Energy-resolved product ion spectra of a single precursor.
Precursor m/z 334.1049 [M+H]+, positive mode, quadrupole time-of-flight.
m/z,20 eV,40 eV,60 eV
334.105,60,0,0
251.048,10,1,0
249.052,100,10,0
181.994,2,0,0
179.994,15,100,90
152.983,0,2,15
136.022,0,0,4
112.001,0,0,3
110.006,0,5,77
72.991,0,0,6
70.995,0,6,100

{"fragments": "249.052 C12H13N2S2+; 179.994 C8H6NS2+; 110.006 C5H4NS+", "formula": "C16H19N3OS2", "smiles": "O=C(NC1CC1)C1CCCN1Cc1csc(-c2ccsc2)n1"}
